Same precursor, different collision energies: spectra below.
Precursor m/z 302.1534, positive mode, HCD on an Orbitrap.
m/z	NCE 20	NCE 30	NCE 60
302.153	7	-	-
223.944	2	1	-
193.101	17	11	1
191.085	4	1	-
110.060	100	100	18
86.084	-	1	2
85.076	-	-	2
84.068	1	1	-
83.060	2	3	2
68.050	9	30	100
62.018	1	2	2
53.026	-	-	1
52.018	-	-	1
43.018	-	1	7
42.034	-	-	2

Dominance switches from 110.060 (C6H8NO+) to 68.050 (C4H6N+) across the collision energy range.
- Precursor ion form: [M+H]+
- Give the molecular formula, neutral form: C13H23N3O3S
- Propose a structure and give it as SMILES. CCCS(=O)(=O)N1CCN(Cc2c(C)noc2C)CC1
